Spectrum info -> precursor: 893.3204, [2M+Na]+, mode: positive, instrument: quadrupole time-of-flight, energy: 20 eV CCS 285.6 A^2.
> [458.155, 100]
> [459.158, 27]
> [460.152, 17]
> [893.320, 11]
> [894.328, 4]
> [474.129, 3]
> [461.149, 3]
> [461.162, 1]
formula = C21H29N3O3S2
precursor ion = C42H58N6NaO6S4+
